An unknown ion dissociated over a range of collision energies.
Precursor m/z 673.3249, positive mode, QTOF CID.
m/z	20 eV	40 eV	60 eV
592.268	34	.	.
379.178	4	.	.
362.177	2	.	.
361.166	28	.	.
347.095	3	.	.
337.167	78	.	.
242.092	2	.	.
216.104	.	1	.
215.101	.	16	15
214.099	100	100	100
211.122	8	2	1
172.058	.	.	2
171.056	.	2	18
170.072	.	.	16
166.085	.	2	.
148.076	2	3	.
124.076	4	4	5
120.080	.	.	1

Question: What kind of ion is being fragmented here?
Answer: [2M+H]+
Question: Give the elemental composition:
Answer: C19H20N4O2
Question: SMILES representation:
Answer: Cn1cccc1C1COCCN1C(=O)c1ccn(-c2ccccc2)n1
